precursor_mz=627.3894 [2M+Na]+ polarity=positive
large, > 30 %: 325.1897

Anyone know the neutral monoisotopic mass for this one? 302.1994. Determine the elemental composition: C18H26N2O2. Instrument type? Bruker timsTOF Pro 2. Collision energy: 40 eV. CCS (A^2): 252.2.
